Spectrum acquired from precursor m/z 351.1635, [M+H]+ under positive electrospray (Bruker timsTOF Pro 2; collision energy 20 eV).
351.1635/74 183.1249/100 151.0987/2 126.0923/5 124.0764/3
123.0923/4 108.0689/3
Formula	C17H20F2N4O2
Smiles	COC1CN(C(=O)CCc2cccc(F)c2F)CC1c1cn(C)nn1
